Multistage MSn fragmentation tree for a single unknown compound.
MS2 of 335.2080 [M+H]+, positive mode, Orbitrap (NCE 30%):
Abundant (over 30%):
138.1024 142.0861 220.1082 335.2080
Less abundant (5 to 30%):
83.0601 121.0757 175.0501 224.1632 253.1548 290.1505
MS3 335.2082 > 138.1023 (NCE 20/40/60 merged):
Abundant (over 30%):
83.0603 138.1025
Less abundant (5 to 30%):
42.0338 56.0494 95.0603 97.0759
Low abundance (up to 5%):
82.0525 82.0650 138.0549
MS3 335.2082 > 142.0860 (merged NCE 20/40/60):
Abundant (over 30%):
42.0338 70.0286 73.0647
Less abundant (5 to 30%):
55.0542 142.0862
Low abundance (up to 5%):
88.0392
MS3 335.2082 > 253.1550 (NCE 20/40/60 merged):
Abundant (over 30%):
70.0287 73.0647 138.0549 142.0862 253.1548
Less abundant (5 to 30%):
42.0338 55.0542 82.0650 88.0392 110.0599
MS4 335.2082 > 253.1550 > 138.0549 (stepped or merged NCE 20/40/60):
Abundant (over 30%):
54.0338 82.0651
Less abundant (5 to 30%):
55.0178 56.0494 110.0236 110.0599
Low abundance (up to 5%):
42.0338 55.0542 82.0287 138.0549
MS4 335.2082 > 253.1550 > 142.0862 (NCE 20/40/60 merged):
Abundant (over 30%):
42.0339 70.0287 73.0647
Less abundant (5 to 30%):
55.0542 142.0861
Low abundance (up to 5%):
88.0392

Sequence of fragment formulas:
C17H27N4O3+ -(C10H15NO3)-> C7H12N3+
C17H27N4O3+ -(C10H15N3O)-> C7H12NO2+
C17H27N4O3+ -(C4H6N2)-> C13H21N2O3+ -(C6H13NO)-> C7H8NO2+
C17H27N4O3+ -(C4H6N2)-> C13H21N2O3+ -(C6H9NO)-> C7H12NO2+
Top-ranked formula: C17H26N4O3. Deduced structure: CCN1C(=O)CC(C(=O)N2CCOC(C)(C)C2)C1c1nccn1C.
